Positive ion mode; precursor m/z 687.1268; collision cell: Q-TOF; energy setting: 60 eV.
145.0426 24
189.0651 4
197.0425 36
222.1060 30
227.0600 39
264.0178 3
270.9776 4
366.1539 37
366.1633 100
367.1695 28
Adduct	[2M+Na]+
Formula	C15H13ClN4O3
Precursor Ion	C30H26Cl2N8NaO6+
Smiles	CCOc1cc(C(=O)Nc2cnn(-c3ccccc3Cl)c2)on1
Name	N-[1-(2-chlorophenyl)-1H-pyrazol-4-yl]-3-ethoxy-1,2-oxazole-5-carboxamide
